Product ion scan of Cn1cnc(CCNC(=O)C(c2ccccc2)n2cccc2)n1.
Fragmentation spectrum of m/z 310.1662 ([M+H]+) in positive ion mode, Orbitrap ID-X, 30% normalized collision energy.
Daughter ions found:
91.0542	3	C7H7+
110.0713	28	C5H8N3+
125.0821	2	C5H9N4+
127.0978	28	C5H11N4+
156.0808	86	C11H10N+
184.0759	66	C12H10NO+
215.1294	100	C12H15N4+
243.1243	35	C13H15N4O+
310.1665	3	C17H20N5O+
